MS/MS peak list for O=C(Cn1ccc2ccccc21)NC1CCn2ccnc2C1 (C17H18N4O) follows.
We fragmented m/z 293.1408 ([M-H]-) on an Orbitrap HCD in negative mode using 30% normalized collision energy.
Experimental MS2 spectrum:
dominant	41.9981 [CNO-] 81.0453 [C4H5N2-] 293.1414 [C17H17N4O-]
intermediate	116.0501 [C8H6N-] 130.0658 [C9H8N-] 162.0670 [C8H8N3O-] 173.0717 [C10H9N2O-]
minor	136.0875 [C7H10N3-]
